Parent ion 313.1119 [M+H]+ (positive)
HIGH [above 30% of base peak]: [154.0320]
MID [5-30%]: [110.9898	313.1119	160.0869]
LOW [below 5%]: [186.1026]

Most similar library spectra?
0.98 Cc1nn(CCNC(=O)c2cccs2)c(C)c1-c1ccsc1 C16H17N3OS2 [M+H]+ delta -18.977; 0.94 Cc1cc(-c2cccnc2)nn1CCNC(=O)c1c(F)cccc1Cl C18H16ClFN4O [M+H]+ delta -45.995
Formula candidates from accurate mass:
C16H16N4OS (+0.5 ppm), C8H18ClFN8S (-0.5 ppm), C12H21FO6S (+1.1 ppm), C15H18ClFN2O2 (+1.7 ppm), C11H11F3N8 (-4.0 ppm); 24 CHNOPSFCl formulas within 5 ppm
What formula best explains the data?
C16H16N4OS
What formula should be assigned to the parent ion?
C16H17N4OS+
Annotate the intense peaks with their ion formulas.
186.1026 C11H12N3+, 160.0869 C9H10N3+, 154.0320 C7H8NOS+, 110.9898 C5H3OS+
Propose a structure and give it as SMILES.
n1(CCNC(=O)c2ccsc2)nc(-c2cccnc2)cc1C
Instrument:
Orbitrap ID-X
Collision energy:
30% (normalized)
